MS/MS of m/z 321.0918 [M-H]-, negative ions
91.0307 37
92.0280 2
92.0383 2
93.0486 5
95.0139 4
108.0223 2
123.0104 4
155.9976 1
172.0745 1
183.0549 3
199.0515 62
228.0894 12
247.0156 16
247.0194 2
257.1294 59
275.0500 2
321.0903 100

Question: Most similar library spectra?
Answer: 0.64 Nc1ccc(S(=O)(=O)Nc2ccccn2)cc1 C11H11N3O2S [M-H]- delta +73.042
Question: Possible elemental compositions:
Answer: C15H18N2O4S (+1.1 ppm), C11H21ClF2O6 (-1.2 ppm), C10H21F3N2O2S2 (-1.8 ppm), C16H14N6S (-3.1 ppm), C16H11FN6O (+3.8 ppm); 68 CHNOPSFCl formulas within 10 ppm
Question: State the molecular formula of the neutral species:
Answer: C15H18N2O4S
Question: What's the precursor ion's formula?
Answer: C15H17N2O4S-
Question: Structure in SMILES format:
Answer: CCOc1ccc(OCC)c(S(=O)(=O)Nc2ccccn2)c1
Question: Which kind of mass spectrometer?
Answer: Bruker timsTOF Pro 2
Question: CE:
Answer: stepped 20/40/60 eV
Question: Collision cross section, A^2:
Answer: 173.0
